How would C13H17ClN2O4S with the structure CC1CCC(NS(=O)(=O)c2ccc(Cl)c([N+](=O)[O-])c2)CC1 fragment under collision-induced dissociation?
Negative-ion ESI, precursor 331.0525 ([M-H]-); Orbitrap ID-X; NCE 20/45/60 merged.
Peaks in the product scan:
    mass_to_charge 45.9929 abundance 11
    mass_to_charge 63.9618 abundance 14
    mass_to_charge 64.9696 abundance 4
    mass_to_charge 155.9850 abundance 2
    mass_to_charge 170.9958 abundance 2
    mass_to_charge 180.0213 abundance 2
    mass_to_charge 190.9566 abundance 3
    mass_to_charge 202.9439 abundance 3
    mass_to_charge 252.9834 abundance 3
    mass_to_charge 267.0896 abundance 8
    mass_to_charge 331.0524 abundance 100
